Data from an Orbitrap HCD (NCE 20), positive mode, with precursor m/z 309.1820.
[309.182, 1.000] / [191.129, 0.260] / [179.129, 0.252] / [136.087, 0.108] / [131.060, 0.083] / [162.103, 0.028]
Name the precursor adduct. [M+H]+
What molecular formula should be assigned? C17H20N6
Exercise: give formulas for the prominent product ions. 191.129 C10H15N4+; 179.129 C9H15N4+; 136.087 C7H10N3+; 131.060 C8H7N2+
What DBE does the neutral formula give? 11
Contained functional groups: tertiary amine; benzene ring; piperazine; imidazole; pyrimidine
Proposed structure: Cc1nccc(N2CCN(Cc3nc4ccccc4[nH]3)CC2)n1
